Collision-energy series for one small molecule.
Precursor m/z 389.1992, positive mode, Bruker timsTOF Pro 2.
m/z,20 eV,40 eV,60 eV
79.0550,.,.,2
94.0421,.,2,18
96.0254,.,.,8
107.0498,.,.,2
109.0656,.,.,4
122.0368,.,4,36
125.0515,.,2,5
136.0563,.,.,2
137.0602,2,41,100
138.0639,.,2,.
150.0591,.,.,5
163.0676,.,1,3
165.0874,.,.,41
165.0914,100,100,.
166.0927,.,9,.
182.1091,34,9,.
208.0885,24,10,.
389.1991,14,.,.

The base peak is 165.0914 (C10H13O2+) when the collision energy is low and 137.0602 (C8H9O2+) when it is high.
Q: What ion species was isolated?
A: [M+H]+
Q: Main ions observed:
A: 208.0885 C10H11FN3O+, 182.1091 C9H13FN3+, 165.0914 C10H13O2+, 137.0602 C8H9O2+
Q: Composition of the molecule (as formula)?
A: C20H25FN4O3
Q: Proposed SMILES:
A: CCOc1cc(CNC(=O)NC2CCN(c3ncccc3F)C2)ccc1OC
